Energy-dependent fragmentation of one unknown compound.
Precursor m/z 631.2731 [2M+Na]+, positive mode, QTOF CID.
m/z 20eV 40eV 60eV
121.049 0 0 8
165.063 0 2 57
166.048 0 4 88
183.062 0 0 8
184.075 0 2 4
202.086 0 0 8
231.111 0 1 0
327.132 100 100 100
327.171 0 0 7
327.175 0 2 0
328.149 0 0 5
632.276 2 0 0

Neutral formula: C16H20N2O4. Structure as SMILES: CC(C(=O)O)C(NC(=O)CN1CCCC1=O)c1ccccc1.
